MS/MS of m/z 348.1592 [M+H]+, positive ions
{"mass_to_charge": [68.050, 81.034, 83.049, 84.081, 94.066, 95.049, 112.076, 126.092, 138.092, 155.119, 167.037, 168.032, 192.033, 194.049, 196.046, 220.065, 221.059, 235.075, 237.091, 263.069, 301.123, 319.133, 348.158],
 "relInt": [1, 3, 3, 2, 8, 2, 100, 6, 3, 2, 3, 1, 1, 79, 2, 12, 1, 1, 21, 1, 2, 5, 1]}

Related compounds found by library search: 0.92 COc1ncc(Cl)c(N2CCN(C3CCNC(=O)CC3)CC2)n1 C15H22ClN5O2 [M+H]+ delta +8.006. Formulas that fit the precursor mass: C20H23F2NS (0.0 ppm), C17H22ClN5O (+1.8 ppm), C11H24ClF2N5O3 (-4.8 ppm), C9H23F2N7O3S (-9.2 ppm); 59 CHNOPSFCl formulas within 10 ppm. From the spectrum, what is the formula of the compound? C17H22ClN5O. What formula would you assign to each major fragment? 319.133 C16H20ClN4O+, 237.091 C11H14ClN4+, 220.065 C11H11ClN3+, 194.049 C9H9ClN3+, 126.092 C7H12NO+, 112.076 C6H10NO+, 94.066 C6H8N+. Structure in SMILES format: Cc1nc(N2CCN(C3CCNC(=O)CC3)CC2)c(Cl)cc1C#N. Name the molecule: 5-chloro-2-methyl-6-[4-(7-oxoazepan-4-yl)piperazin-1-yl]pyridine-3-carbonitrile. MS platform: Bruker timsTOF Pro 2. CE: 40 eV. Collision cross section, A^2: 185.4.
